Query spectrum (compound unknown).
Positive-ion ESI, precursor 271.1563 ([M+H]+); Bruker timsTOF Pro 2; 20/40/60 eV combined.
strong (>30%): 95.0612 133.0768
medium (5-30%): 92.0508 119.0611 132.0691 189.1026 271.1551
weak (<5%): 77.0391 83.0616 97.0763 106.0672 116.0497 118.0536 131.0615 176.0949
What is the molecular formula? C15H18N4O. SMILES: CC1CN(Cc2ccnn2C)c2ccccc2NC1=O.
